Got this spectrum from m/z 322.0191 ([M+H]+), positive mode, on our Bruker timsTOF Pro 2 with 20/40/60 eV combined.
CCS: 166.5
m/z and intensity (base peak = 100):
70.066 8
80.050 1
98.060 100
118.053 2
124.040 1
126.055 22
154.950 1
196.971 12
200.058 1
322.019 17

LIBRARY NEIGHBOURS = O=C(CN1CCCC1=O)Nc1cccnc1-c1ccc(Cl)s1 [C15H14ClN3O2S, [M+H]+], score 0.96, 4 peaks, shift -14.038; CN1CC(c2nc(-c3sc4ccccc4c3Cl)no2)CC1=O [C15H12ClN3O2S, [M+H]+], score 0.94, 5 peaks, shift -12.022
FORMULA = C13H12BrN3O2
DIAGNOSTIC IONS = 70.066 = pyrrolinium (proline/pyrrolidine immonium)
NAME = 4-[3-(2-bromophenyl)-1,2,4-oxadiazol-5-yl]-1-methylpyrrolidin-2-one
SMILES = CN1CC(c2nc(-c3ccccc3Br)no2)CC1=O
